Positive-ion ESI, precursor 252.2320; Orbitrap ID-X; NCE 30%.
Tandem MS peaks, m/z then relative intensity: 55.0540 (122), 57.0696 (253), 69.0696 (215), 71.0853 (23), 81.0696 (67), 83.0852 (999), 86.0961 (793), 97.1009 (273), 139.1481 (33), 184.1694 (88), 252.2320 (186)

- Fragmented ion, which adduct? [M+H-H2O]+
- Formula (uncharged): C16H31NO2
- Annotation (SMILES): CCCCC1CCC(C(=O)NCC(C)(O)CC)CC1
- Assigned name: 4-butyl-N-(2-hydroxy-2-methylbutyl)cyclohexane-1-carboxamide
